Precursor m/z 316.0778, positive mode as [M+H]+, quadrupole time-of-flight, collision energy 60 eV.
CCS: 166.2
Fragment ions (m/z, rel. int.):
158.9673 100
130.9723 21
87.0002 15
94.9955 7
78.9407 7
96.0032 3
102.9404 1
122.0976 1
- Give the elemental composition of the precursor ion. C14H19ClNO3S+
- Which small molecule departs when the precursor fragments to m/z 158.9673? C8H15NO2
- What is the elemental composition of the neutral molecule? C14H18ClNO3S
- Unsaturation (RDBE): 6
- Name: 3-[1-(3-chloro-4-methylthiophene-2-carbonyl)piperidin-2-yl]propanoic acid
- SMILES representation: Cc1csc(C(=O)N2CCCCC2CCC(=O)O)c1Cl
